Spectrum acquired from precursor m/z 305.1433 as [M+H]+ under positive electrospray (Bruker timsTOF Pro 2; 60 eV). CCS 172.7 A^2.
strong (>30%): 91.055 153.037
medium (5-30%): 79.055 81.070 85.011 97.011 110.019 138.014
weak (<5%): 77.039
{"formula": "C15H20N4OS", "smiles": "CCc1cc(C(=O)N2CCCC(n3cncn3)C2)sc1C"}
